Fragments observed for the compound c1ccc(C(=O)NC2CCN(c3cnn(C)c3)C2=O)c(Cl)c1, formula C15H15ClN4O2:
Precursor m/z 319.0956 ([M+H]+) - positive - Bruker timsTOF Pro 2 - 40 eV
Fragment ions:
# +++ (>30%)
138.9949
# ++ (5-30%)
110.9999, 164.0821
# + (<5%)
108.0557, 110.0712, 136.0506
